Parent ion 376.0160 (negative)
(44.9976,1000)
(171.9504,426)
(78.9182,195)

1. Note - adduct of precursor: [M+HCOO]-
2. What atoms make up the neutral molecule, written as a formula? C12H10BrN7
3. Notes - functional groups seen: pyridine, pyrimidine, aryl bromide
4. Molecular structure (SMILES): Brc1cnc(NCc2cn(-c3ccncc3)nn2)nc1
5. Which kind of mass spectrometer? Orbitrap ID-X
6. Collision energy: NCE 60%
